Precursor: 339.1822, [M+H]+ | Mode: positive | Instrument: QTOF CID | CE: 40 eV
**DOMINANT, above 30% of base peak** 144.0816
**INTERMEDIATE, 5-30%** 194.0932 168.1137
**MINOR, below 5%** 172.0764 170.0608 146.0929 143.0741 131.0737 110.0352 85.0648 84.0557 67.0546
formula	C19H22N4O2
smiles	n1(CC2CCCO2)cc(NC(=O)Cc2cn(C)c3ccccc23)cn1
